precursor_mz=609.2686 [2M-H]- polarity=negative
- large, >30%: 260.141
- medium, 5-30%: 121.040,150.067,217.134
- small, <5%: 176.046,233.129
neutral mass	305.1376
formula	C15H19N3O4
fragments	260.141 C14H18N3O2-; 217.134 C13H17N2O-; 150.067 C7H8N3O-; 121.040 C6H5N2O-
rdbe	8
smiles	NC(=O)c1ccc(CNC(=O)C(C(=O)O)C2CCCC2)cn1
instrument	Bruker timsTOF Pro 2
collision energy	60 eV
ccs	258.4
